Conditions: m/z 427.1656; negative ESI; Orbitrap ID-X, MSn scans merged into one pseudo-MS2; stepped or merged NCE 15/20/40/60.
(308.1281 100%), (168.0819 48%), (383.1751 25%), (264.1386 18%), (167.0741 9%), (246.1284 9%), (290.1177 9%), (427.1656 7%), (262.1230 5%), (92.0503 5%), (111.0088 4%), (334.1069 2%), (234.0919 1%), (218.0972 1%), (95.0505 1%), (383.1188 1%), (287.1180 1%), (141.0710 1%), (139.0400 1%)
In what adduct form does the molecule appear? [M-H]-. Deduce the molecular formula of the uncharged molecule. C26H24N2O4. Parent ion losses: CO2 (carbon dioxide) to 383.1751. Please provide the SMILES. O=C(Nc1ccccc1)Nc1ccc(-c2ccc(C(=O)C3CCCC3C(=O)O)cc2)cc1.
